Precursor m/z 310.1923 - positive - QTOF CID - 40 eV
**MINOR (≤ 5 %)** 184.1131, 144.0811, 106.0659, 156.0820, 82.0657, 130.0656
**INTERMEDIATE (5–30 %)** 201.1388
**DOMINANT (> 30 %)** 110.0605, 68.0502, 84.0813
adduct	[M+H]+
formula	C19H23N3O
groups	tertiary amine, benzene ring, indole, piperidine
smiles	Cc1noc(C)c1CN1CCC(c2c[nH]c3ccccc23)CC1
